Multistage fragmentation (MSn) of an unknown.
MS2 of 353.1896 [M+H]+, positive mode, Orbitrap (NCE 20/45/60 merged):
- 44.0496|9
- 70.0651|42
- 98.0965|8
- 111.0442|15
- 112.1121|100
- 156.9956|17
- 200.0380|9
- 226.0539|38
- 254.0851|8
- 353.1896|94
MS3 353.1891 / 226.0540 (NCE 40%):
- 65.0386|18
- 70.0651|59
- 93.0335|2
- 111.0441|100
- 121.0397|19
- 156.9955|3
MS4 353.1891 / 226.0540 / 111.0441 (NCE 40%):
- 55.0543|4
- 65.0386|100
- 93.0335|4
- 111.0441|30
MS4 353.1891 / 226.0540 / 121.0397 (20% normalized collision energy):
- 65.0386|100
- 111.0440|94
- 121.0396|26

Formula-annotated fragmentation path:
C18H29N2O3S+, minus C8H17N gives C10H12NO3S+
1. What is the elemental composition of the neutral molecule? C18H28N2O3S
2. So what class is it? Benzenoids > Benzene and substituted derivatives > Benzenesulfonamides
3. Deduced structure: CC1CCN(CCC2CCCN2S(=O)(=O)c2cccc(O)c2)CC1
